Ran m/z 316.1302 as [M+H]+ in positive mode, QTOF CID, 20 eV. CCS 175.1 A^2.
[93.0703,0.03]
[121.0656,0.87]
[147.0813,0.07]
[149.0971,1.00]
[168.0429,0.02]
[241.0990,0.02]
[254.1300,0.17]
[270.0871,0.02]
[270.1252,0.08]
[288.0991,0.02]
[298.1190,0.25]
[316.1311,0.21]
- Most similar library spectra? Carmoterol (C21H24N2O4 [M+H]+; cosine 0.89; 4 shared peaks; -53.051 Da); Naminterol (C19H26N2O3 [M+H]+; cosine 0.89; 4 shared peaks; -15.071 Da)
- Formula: C16H17N3O4
- Composition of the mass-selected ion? C16H18N3O4+
- Can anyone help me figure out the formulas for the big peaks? 298.1190 C16H16N3O3+, 270.1252 C15H16N3O2+, 254.1300 C15H16N3O+, 149.0971 C10H13O+, 147.0813 C10H11O+, 121.0656 C8H9O+
- Which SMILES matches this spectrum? CCOc1cccc(CCNC(=O)c2cnc(C(=O)O)cn2)c1
- Which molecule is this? 5-{[2-(3-ethoxyphenyl)ethyl]carbamoyl}pyrazine-2-carboxylic acid
